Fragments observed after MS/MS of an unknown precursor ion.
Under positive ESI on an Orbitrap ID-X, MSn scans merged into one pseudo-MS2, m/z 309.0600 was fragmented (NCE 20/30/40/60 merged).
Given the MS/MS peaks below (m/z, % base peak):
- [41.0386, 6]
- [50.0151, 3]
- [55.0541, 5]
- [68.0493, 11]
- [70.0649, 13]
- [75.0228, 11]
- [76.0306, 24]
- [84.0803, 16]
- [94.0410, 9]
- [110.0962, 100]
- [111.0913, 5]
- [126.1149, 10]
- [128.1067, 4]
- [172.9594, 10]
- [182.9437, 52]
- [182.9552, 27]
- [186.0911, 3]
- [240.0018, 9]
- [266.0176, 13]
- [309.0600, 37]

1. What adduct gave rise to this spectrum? [M+H]+
2. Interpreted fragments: 182.9437 C7H4BrO+; 110.0962 C7H12N+; 84.0803 C5H10N+; 76.0306 C6H4+; 70.0649 C4H8N+
3. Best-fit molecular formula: C14H17BrN2O
4. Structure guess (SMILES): O=C(c1ccccc1Br)N1CC(N2CCCC2)C1
